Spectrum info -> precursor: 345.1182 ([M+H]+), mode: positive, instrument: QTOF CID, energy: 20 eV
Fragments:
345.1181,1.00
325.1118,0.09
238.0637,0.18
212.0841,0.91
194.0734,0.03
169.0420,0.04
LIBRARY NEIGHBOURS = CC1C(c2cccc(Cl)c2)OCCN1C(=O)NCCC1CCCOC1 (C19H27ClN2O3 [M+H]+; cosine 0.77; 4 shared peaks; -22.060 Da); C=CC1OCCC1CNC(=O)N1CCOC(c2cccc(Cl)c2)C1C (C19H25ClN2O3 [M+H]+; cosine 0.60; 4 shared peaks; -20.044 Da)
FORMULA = C16H19ClF2N2O2
PRECURSOR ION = C16H20ClF2N2O2+
FRAGMENTS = 325.1118 C16H19ClFN2O2+, 238.0637 C12H13ClNO2+, 212.0841 C11H15ClNO+
RDBE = 7
GROUPS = urea; benzene ring; morpholine; aryl chloride
SMILES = CC1C(c2cccc(Cl)c2)OCCN1C(=O)NC1CC1C(F)F
